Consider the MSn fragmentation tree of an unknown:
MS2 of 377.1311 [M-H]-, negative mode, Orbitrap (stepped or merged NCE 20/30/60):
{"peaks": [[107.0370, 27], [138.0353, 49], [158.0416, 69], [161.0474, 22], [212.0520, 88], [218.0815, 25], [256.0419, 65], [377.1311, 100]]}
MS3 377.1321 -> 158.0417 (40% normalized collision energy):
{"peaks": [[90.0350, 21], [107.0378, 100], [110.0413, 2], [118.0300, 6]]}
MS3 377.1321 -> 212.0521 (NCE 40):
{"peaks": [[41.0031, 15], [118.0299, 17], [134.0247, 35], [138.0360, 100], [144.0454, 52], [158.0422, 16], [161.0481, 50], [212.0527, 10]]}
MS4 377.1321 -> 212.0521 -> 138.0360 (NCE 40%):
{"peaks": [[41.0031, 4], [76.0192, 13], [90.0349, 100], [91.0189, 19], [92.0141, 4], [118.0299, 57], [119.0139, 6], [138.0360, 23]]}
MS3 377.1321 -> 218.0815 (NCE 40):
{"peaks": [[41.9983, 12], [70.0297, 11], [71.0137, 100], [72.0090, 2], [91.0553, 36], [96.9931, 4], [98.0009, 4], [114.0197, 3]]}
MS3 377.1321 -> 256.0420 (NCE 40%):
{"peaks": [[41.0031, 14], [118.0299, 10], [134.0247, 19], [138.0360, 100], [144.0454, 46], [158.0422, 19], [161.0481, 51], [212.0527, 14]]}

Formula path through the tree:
C19H19F2N2O4- -(C7H7F2NO)-> C12H12NO3-
1. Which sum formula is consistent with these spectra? C19H20F2N2O4
2. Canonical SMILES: O=C(CC(NCCc1ccccc1)C(=O)O)Nc1ccc(OC(F)F)cc1
